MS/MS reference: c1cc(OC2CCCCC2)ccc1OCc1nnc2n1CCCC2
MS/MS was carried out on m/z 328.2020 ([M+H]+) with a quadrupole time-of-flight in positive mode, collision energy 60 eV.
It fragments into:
mz,intensity,formula
136.087,100,C7H10N3+
122.072,10,C6H8N3+
110.072,5,C5H8N3+
97.064,4,C6H9O+
95.061,3,
96.056,2,C4H6N3+
Ion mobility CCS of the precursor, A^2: 192.4
